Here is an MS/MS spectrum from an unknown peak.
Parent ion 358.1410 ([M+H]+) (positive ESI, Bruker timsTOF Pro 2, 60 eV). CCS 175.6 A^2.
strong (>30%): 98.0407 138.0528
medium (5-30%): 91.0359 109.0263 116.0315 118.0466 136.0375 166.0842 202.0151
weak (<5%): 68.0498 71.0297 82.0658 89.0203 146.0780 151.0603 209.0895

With [M+H]+ as the ion type, we get M = 358.1410 - 1.0073 = 357.1337.
Of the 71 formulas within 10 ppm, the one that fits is C13H22F3N3O3S (+0.9 ppm, RDBE 3).
Formulas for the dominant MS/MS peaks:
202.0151 C5H7F3NO2S+, loss of C8H16N2O
138.0528 C5H7F3N+, loss of C8H16N2O3S
136.0375 C5H5F3N+, loss of C8H18N2O3S
118.0466 C5H6F2N+, loss of C8H17FN2O3S
109.0263 C4H4F3+, loss of C9H19N3O3S
91.0359 C4H5F2+, loss of C9H18FN3O3S
82.0658 C5H8N+, loss of C8H15F3N2O3S
Substructures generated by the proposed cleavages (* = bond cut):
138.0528 *C1CN(*)CC1C(F)(F)F
136.0375 *C1CN(*)CC1C(F)(F)F
82.0658 *NCC=CCC
Solution: (3S,4S)-3-(dimethylsulfamoyl)-N-(pent-2-en-1-yl)-4-(trifluoromethyl)pyrrolidine-1-carboxamide (C13H22F3N3O3S), SMILES CCC=CCNC(=O)N1CC(C(F)(F)F)C(S(=O)(=O)N(C)C)C1.
